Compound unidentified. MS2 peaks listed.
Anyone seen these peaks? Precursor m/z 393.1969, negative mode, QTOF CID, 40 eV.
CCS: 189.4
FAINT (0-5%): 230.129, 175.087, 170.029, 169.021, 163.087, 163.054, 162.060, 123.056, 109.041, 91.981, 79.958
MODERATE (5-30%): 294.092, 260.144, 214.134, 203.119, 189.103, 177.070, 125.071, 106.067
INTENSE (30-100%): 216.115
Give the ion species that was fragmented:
[M-H]-
Best-fit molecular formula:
C19H30N4O3S
Structure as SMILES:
Cc1cccc(NC(=O)CN2CCN(S(=O)(=O)N3CCCCCC3)CC2)c1
